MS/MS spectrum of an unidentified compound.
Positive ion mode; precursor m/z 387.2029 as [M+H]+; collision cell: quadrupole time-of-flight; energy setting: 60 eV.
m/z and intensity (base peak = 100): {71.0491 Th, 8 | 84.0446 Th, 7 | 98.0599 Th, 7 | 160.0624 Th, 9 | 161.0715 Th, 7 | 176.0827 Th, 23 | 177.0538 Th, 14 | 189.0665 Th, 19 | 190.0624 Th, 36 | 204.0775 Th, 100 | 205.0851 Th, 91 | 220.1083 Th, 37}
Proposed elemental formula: C20H26N4O4
Can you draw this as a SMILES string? Cc1noc2nc(C(C)C)cc(C(=O)NC3CCC(=O)NC3C3CCCO3)c12
